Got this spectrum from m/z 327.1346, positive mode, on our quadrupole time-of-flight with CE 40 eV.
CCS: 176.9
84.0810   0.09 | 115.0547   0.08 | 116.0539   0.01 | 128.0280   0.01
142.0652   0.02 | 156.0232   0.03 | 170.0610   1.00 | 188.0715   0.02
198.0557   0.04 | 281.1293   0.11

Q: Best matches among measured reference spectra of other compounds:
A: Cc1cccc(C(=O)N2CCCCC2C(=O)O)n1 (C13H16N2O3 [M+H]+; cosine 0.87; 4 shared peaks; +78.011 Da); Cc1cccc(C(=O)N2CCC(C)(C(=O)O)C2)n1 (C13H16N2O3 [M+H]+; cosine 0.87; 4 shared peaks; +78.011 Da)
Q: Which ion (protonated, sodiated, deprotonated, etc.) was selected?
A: [M+H]+
Q: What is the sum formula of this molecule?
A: C18H18N2O4
Q: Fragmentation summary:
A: 281.1293 C17H17N2O2+, 198.0557 C12H8NO2+, 170.0610 C11H8NO+, 84.0810 C5H10N+
Q: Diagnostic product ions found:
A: 84.0810 = tetrahydropyridinium (piperidine type)
Q: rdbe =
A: 11
Q: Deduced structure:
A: O=C(O)C1CCCCN1C(=O)c1cc(Oc2ccccc2)ccn1
Q: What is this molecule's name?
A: 1-(4-phenoxypyridine-2-carbonyl)piperidine-2-carboxylic acid
